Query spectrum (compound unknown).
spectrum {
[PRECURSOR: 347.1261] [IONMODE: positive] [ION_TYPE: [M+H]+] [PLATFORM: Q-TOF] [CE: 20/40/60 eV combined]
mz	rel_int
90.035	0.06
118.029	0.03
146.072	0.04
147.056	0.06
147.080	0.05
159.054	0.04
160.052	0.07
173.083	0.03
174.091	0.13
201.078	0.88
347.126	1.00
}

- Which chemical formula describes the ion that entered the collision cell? C18H15N6O2+
- Proposed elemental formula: C18H14N6O2
- Which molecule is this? N-[3-(4-methyl-4H-1,2,4-triazol-3-yl)phenyl]-5-(pyridin-3-yl)-1,2-oxazole-3-carboxamide
- Structure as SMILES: Cn1cnnc1-c1cccc(NC(=O)c2cc(-c3cccnc3)on2)c1
